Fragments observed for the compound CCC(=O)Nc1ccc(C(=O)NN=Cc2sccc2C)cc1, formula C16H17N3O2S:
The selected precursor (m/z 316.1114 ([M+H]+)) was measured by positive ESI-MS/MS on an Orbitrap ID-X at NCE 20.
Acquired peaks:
strong (>30%): 176.070 [C10H10NO2+] 316.111 [C16H18N3O2S+]
medium (5-30%): 80.049 124.021 [C6H6NS+] 150.091 [C9H12NO+] 175.086 [C10H11N2O+] 191.081 [C10H11N2O2+] 218.092 [C11H12N3O2+]
weak (<5%): 120.044 [C7H6NO+] 193.097 [C10H13N2O2+]
